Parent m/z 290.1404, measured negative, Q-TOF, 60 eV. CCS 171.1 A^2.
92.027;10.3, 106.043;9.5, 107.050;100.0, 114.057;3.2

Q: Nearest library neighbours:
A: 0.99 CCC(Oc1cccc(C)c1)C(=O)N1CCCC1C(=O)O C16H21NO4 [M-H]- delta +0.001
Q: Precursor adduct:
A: [M-H]-
Q: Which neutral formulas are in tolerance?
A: C13H22FNO5 (-1.8 ppm), C16H21NO4 (+2.1 ppm), C17H22FNS (+6.8 ppm), C16H22ClN3 (-8.8 ppm); 17 CHNOPSFCl formulas within 10 ppm
Q: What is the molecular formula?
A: C16H21NO4
Q: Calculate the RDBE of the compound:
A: 7
Q: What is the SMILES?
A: Cc1cccc(OCCCC(=O)N2CCC(C(=O)O)C2)c1
